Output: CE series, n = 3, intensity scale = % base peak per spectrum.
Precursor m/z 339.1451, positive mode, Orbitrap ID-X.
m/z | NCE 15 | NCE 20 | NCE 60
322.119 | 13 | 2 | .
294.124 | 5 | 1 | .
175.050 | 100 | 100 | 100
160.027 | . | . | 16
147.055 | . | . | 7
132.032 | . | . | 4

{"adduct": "[M+H]+", "fragments": "322.119 C18H16N3O3+; 175.050 C9H7N2O2+; 160.027 C8H4N2O2+", "formula": "C18H18N4O3", "smiles": "COc1ccn2ncc(C(=O)NC(Cc3ccccc3)C(N)=O)c2c1"}
